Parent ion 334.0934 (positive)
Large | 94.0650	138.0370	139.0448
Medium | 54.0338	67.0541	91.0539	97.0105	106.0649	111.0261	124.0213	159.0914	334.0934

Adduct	[M+H-H2O]+
Formula	C17H21NO3S2
Fragments	139.0448 C7H9NS+; 138.0370 C7H8NS+; 91.0539 C7H7+
Diagnostic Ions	91.0539 = benzyl/tropylium
Smiles	c1cc2c(cc1S(=O)(=O)NCC(C)(O)c1cccs1)CCCC2
Instrument	Orbitrap ID-X, MSn scans merged into one pseudo-MS2
Collision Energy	stepped or merged NCE 15/20/40/60
